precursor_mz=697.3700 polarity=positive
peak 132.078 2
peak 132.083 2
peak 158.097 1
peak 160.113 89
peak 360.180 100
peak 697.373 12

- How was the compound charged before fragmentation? [2M+Na]+
- Molecular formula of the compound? C19H23N5O
- SMILES: CN(Cc1cc(=O)n2nccc2[nH]1)C1CCCN(c2ccccc2)C1
- Proper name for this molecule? 5-{[methyl(1-phenylpiperidin-3-yl)amino]methyl}-4H,7H-pyrazolo[1,5-a]pyrimidin-7-one
- Instrument: Bruker timsTOF Pro 2
- Energy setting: stepped 20/40/60 eV
- CCS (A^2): 272.6
